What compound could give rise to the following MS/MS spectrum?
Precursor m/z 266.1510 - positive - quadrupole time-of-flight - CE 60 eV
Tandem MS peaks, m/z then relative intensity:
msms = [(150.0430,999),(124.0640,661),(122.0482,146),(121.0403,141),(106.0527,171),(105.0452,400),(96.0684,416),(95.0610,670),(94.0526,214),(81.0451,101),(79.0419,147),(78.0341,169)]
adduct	[M+H]+
neutral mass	265.1426
fragments	150.0430 C7H6N2O2+, 124.0640 C6H8N2O+, 95.0610 C5H7N2+
formula	C13H19N3O3
groups	methoxy, urea, pyridine
smiles	COc1ncc(C)cc1NC(=O)NCC1CCCO1
name	1-(2-methoxy-5-methylpyridin-3-yl)-3-[(oxolan-2-yl)methyl]urea
